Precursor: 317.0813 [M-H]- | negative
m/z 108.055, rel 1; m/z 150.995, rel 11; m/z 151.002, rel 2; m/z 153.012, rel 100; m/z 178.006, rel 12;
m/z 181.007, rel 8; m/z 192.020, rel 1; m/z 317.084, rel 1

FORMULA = C15H15ClN4O2
RDBE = 10
GROUPS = amide; benzene ring; aryl chloride
SMILES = O=C(NCc1nnc2n1CCC2)C1Cc2cc(Cl)ccc2O1
NAME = 5-chloro-N-({5H,6H,7H-pyrrolo[2,1-c][1,2,4]triazol-3-yl}methyl)-2,3-dihydro-1-benzofuran-2-carboxamide
INSTRUMENT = Bruker timsTOF Pro 2
COLLISION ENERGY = 40 eV
CCS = 168.9
